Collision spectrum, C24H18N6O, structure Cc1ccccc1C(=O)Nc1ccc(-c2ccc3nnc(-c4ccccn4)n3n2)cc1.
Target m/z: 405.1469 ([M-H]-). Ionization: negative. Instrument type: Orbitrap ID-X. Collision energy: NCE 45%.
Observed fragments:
**tall [> 30 %]** 287.1040 [C16H11N6-] / 235.0866 / 196.0619 [C10H6N5-] / 41.9980 [CNO-]
**medium [5–30 %]** 405.1461 [C24H17N6O-] / 387.1355 [C24H15N6-] / 313.0834 [C17H9N6O-] / 273.1025 / 169.0511
**short [≤ 5 %]** 301.1085 / 217.0761 / 77.0139
